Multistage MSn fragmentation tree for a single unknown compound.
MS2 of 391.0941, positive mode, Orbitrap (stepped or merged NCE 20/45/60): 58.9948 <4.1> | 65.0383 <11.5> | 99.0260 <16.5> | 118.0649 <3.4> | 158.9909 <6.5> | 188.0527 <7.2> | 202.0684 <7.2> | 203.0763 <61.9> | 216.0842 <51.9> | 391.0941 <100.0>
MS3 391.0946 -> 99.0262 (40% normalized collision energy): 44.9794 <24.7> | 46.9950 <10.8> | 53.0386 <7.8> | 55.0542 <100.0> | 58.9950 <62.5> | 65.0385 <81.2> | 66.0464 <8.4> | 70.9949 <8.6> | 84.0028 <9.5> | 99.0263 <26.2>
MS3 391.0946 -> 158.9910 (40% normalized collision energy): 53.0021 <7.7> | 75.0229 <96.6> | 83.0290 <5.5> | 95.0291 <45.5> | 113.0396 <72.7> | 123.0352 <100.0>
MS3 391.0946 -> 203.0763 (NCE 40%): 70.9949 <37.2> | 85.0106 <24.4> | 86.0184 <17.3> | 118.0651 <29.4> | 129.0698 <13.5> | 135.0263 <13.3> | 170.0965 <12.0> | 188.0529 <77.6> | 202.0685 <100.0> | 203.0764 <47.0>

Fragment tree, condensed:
C19H20FN2O2S2+ -(C14H13FN2O2S)-> C5H7S+
C19H20FN2O2S2+ -(C13H16N2S)-> C6H4FO2S+
C19H20FN2O2S2+ -(C7H7FNO2S)-> C12H13NS+
1. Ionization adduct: [M+H]+
2. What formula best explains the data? C19H19FN2O2S2
3. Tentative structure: Cc1cccc(-c2nc(C)c(CCNS(=O)(=O)c3ccccc3F)s2)c1
